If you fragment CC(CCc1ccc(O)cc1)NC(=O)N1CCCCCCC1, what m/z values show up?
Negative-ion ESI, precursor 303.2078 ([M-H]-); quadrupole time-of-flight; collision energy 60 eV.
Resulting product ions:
above 30% of base peak	93.034 [C6H5O-]	119.050 [C8H7O-]
5-30%	105.035 [C7H5O-]	106.043 [C7H6O-]
Collision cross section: 176.1
